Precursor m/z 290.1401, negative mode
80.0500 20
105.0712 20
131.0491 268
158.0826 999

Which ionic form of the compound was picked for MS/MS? [M-H]-. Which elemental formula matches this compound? C16H21NO4. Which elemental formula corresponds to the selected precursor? C16H20NO4-. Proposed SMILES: Cc1cccc(CC(=O)N(CC(=O)O)C2CCOCC2)c1. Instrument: Bruker timsTOF Pro 2. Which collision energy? 60 eV. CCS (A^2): 174.3.
